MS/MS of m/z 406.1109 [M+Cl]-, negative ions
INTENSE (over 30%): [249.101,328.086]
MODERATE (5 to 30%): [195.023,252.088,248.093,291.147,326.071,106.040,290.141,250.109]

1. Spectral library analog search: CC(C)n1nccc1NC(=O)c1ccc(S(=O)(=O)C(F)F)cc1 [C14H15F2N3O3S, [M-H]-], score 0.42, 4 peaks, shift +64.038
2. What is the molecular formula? C18H21N5O2S
3. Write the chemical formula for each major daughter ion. 290.141 C17H16N5-; 250.109 C14H12N5-
4. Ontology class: Benzene and substituted derivatives / Benzenesulfonyl compounds
5. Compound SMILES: Cc1ncc(-c2ccnc(Nc3ccc(S(C)(=O)=O)cc3)n2)n1C(C)C
6. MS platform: Orbitrap ID-X
7. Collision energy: 60% (normalized)
